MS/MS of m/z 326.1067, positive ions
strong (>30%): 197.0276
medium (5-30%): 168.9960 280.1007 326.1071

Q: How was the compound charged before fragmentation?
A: [M+H]+
Q: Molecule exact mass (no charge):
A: 325.0984
Q: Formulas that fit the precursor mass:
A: C15H19NO5S (+3.2 ppm), C10H19F4NO4S (+7.2 ppm), C12H23NO5S2 (-7.2 ppm); 55 CHNOPSFCl formulas within 10 ppm
Q: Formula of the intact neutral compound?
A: C15H19NO5S
Q: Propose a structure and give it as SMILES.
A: CCS(=O)(=O)c1ccccc1C(=O)N1CCC(C)(C(=O)O)C1
Q: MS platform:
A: Bruker timsTOF Pro 2
Q: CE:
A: 20 eV
Q: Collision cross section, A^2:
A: 168.2
